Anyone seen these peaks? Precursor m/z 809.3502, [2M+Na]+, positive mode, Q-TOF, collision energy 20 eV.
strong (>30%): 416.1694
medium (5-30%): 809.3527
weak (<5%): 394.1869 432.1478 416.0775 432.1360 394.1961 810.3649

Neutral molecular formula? C21H23N5O3
Exercise: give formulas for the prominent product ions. 416.1694 C21H23N5NaO3+
